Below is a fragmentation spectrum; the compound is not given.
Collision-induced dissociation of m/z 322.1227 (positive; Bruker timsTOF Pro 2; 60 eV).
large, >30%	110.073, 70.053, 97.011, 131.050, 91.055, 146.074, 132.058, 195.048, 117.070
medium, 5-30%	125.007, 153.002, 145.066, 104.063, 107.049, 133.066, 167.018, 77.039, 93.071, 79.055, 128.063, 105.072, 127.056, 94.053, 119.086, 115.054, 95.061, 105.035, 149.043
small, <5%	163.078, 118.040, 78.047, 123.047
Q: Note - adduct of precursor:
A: [M+H]+
Q: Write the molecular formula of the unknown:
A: C15H19N3O3S
Q: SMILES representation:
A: Cc1n[nH]c(C)c1NS(=O)(=O)c1ccc2c(c1)CC(C)(C)O2
